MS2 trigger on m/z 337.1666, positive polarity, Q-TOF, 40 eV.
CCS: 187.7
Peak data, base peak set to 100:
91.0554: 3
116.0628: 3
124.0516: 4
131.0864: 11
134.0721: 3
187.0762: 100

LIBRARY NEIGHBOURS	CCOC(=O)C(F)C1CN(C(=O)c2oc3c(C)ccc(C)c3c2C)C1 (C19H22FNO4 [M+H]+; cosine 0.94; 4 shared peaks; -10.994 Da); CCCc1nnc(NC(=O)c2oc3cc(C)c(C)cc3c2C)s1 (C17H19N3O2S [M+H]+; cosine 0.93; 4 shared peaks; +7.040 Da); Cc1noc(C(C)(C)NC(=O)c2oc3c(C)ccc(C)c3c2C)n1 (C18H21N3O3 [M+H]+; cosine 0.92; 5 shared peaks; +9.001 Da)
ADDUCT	[M+H]+
FORMULA	C19H20N4O2
FRAGMENTS	187.0762 C12H11O2+, 134.0721 C7H8N3+, 131.0864 C10H11+, 124.0516 C5H6N3O+, 116.0628 C9H8+
SMILES	c1(C(=O)Nc2cc(C)nn2CCC#N)oc2c(C)ccc(C)c2c1C
